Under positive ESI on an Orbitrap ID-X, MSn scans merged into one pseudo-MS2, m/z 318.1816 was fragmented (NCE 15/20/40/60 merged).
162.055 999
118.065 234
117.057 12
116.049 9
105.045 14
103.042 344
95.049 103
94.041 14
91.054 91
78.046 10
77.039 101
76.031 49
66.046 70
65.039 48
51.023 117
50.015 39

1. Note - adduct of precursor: [M+H]+
2. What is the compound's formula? C17H23N3O3
3. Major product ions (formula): 162.055 C9H8NO2+, 118.065 C8H8N+, 103.042 C7H5N+, 95.049 C6H7O+, 51.023 C4H3+
4. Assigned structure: CC(=O)NC1CCC(NCc2ccc3c(c2)oc(=O)n3C)CC1
